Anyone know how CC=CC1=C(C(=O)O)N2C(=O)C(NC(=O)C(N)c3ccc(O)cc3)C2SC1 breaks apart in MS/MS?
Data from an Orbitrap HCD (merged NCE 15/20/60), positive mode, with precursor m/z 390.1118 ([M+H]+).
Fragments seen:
67.054, 129
85.039, 147
94.065, 394
110.005, 111
113.034, 222
114.000, 266
138.037, 130
140.070, 94
166.032, 302
184.042, 1000
207.076, 224
208.042, 99
